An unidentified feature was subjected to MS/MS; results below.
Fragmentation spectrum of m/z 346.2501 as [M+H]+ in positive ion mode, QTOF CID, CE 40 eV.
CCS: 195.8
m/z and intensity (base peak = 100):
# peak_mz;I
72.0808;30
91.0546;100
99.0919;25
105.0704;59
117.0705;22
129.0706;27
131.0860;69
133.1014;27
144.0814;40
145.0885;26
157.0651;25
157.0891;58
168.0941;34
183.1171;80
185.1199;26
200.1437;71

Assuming [M+H]+, what neutral mass results? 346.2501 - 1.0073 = 345.2428 Da.
For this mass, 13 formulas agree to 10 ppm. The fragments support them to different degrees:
C20H31N3O2 +3.5 ppm, 100%
C13H28FN9O +7.9 ppm, 75%
C25H31N -8.2 ppm, 93%
m/z 99.0919 is explained by C20H31N3O2 as C5H11N2+; no subformula of C25H31N matches it.
Best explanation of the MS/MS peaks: C20H31N3O2 (+3.5 ppm, RDBE 7).
Identify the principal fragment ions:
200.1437 C14H18N+, loss of C6H14N2O2
157.0891 C11H11N+, loss of C9H21N2O2
144.0814 C10H10N+, loss of C10H22N2O2
131.0860 C10H11+, loss of C10H21N3O2
91.0546 C7H7+, loss of C13H25N3O2; benzyl/tropylium
Fragment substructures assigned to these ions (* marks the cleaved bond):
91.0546 *Cc1ccc(*)cc1
Correct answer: CN1CCN(Cc2ccc(C(=O)N(CC(C)(C)O)C3CC3)cc2)CC1 with formula C20H31N3O2
